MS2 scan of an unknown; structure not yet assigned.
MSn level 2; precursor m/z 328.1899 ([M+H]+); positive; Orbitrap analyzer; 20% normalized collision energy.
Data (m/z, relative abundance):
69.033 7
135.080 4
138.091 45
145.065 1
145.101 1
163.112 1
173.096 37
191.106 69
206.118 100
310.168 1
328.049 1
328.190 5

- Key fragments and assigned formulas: 206.118 C12H16NO2+, 191.106 C12H15O2+, 173.096 C12H13O+, 138.091 C8H12NO+, 135.080 C9H11O+, 69.033 C4H5O+
- Neutral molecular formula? C20H25NO3
- How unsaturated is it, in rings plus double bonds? 9
- Proposed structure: CCc1ccc(OCCCC(=O)Nc2cc(C)ccc2OC)cc1
